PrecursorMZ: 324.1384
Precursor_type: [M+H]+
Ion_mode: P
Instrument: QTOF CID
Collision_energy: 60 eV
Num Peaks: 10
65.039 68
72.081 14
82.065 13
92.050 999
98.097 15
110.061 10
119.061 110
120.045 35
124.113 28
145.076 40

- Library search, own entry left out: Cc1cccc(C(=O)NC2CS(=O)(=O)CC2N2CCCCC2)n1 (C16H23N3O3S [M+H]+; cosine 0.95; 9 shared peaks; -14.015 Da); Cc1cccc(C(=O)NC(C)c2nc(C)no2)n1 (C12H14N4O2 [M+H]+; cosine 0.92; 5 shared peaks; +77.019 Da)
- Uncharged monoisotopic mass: 323.1304
- Top-ranked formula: C15H21N3O3S
- Determine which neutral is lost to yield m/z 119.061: C8H15NO3S
- Structure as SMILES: Cc1cccc(C(=O)NC2CS(=O)(=O)CC2N2CCCC2)n1
